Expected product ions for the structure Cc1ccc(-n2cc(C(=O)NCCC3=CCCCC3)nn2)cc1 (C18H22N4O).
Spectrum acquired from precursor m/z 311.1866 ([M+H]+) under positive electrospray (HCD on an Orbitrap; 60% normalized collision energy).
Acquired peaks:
67.054/85;108.044/22;117.057/32;130.065/95;132.080/35;158.060/100
